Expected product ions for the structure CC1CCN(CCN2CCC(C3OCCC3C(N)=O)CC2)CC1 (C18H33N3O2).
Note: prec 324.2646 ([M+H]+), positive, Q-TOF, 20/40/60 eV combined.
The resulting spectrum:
major [above 30% of base peak] at m/z 324.2654 [C18H34N3O2+] / 225.1608 [C12H21N2O2+] / 126.1284 [C8H16N+].
minor [below 5%] at m/z 84.0814 [C5H10N+] / 208.1340 [C12H18NO2+] / 180.1392 [C11H18NO+] / 122.0971 [C8H12N+].
